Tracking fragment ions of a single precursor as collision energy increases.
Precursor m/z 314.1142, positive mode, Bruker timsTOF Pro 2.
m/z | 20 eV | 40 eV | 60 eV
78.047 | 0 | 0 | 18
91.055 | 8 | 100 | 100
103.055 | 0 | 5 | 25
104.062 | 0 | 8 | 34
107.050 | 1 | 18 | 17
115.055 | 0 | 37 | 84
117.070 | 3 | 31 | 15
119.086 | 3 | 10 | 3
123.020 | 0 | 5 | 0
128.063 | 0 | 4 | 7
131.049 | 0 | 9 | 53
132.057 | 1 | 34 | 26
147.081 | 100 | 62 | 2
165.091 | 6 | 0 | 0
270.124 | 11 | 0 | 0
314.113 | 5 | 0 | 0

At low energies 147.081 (C10H11O+) dominates the spectrum; 91.055 (C7H7+) does so at high energies.
Question: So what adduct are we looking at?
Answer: [M+H]+
Question: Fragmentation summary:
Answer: 270.124 C15H16N3O2+, 147.081 C10H11O+, 132.057 C7H6N3+, 131.049 C9H7O+, 119.086 C9H11+, 117.070 C9H9+, 115.055 C9H7+, 107.050 C7H7O+
Question: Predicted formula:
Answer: C16H15N3O4
Question: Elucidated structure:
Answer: COc1ccc(C2(NC(=O)c3cnc(C(=O)O)cn3)CC2)cc1
